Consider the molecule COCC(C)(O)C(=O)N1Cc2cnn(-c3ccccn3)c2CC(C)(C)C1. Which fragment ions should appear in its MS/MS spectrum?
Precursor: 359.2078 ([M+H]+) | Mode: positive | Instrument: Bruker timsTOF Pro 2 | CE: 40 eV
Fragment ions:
89.060 4 C4H9O2+
118.053 3 C7H6N2+
145.077 12 C9H9N2+
149.108 3 C9H13N2+
157.064 3
158.072 7 C9H8N3+
171.079 3
172.088 100 C10H10N3+
199.123 2 C13H15N2+
200.119 13 C12H14N3+
214.135 12 C13H16N3+
226.135 13 C14H16N3+
241.146 10 C14H17N4+
243.161 12 C14H19N4+
253.145 3 C15H17N4+
CCS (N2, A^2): 184.0
